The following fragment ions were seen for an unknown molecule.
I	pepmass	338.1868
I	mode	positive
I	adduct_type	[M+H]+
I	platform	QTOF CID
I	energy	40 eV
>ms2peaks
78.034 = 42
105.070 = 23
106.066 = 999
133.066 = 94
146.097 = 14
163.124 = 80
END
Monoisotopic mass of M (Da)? 337.1790. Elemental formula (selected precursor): C20H24N3O2+. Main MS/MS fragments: 163.124 C10H15N2+, 133.066 C9H9O+, 106.066 C7H8N+, 78.034 C5H4N+. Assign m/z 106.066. C7H8N+. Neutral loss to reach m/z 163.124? C10H9NO2. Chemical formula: C20H23N3O2. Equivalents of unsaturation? 11. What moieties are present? phenol, urea, benzene ring, pyridine. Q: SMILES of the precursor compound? CC(c1ccccn1)N(C(=O)NC1CCc2c(O)cccc21)C1CC1.
